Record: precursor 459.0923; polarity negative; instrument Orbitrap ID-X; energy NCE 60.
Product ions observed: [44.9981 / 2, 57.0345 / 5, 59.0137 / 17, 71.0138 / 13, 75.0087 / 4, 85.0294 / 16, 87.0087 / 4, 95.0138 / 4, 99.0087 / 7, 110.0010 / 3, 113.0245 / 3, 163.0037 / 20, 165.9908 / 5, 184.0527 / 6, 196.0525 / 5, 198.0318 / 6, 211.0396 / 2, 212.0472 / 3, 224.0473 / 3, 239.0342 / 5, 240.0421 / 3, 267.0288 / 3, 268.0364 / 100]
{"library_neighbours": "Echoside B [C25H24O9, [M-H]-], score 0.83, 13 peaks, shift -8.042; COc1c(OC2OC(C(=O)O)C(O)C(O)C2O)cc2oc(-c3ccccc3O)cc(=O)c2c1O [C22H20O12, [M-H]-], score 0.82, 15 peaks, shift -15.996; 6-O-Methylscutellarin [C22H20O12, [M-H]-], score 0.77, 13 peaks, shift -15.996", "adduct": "[M-H]-", "formula": "C22H20O11", "fragments": "268.0364 C15H8O5-; 239.0342 C14H7O4-; 99.0087 C4H3O3-; 87.0087 C3H3O3-; 85.0294 C4H5O2-; 71.0138 C3H3O2-; 59.0137 C2H3O2-; 57.0345 C3H5O-", "diagnostic_ions": "59.0137 = acetate or sugar cross-ring ion", "class": "Flavonoid glycosides", "np_class": "Shikimates and Phenylpropanoids > Flavonoids", "name": "Wogonoside", "smiles": "COc1c(OC2OC(C(=O)O)C(O)C(O)C2O)cc(O)c2c(=O)cc(-c3ccccc3)oc12", "reported_from": "Scutellaria baicalensis, Scutellaria comosa, Scutellaria scandens and 11 more"}
